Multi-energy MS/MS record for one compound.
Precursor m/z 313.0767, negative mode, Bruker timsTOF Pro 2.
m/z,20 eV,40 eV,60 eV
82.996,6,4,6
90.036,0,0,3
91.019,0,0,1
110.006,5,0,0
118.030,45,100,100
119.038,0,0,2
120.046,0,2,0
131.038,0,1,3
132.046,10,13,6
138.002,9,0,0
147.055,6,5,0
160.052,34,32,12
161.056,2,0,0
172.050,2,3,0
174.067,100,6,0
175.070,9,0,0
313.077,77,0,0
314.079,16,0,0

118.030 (C7H4NO-) becomes the base peak at high energy, while 174.067 (C9H8N3O-) holds that role at low energy.
Which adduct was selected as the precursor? [M-H]-
Which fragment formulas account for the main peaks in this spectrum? 174.067 C9H8N3O-; 160.052 C8H6N3O-; 132.046 C8H6NO-; 118.030 C7H4NO-
Top-ranked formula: C15H14N4O2S
What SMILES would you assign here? O=C(COc1cccc(-c2nnc[nH]2)c1)NCc1cccs1
